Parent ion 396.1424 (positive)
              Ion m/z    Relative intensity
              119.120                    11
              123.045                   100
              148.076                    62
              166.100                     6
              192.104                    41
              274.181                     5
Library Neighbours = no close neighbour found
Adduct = [M+Na]+
Neutral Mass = 373.1525
Formula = C20H23NO6
Precursor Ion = C20H23NNaO6+
Smiles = c1(C(=O)N2CCc3cc(OC)c(OC)cc3C2CC(=O)O)cc(C)oc1C
Instrument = Bruker timsTOF Pro 2
Collision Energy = 60 eV
Ccs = 203.0
